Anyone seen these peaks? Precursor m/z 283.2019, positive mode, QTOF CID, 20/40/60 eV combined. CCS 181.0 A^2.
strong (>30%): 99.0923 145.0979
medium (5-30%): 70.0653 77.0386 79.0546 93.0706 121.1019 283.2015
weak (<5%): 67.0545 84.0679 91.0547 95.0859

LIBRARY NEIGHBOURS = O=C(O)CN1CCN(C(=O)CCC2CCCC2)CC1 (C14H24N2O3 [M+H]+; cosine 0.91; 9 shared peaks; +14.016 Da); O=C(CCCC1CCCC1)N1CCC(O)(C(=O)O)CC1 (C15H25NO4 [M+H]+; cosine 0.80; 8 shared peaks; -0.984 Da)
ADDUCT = [M+H]+
FORMULA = C15H26N2O3
GROUPS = carboxylic acid; amide; tertiary amine; piperazine
NAME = 2-[4-(3-cyclohexylpropanoyl)piperazin-1-yl]acetic acid
SMILES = O=C(O)CN1CCN(C(=O)CCC2CCCCC2)CC1
